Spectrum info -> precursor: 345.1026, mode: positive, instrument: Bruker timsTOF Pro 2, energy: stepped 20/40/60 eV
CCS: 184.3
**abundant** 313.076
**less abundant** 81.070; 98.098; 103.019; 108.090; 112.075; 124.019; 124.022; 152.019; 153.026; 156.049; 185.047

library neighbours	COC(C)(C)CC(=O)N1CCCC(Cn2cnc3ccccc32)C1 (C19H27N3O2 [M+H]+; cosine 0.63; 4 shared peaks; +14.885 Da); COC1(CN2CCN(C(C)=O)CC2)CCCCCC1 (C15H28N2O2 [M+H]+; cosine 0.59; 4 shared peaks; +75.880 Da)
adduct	[M+H]+
candidate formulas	C13H23ClF2N2S2 (-1.7 ppm), C16H16N4O3S (+2.9 ppm), C15H18ClFN2O4 (+4.1 ppm), C13H20N4O3S2 (-6.9 ppm), C20H18ClFO2 (-7.6 ppm); 95 CHNOPSFCl formulas within 10 ppm
formula	C16H16N4O3S
fragments	313.076 C15H13N4O2S+, 156.049 C7H10NOS+, 124.022 C6H6NS+, 103.019 C7H3O+
smiles	COC(C)c1nc(C)c(-c2nc(-c3ccc(C(N)=O)cc3)no2)s1
name	4-{5-[2-(1-methoxyethyl)-4-methyl-1,3-thiazol-5-yl]-1,2,4-oxadiazol-3-yl}benzamide
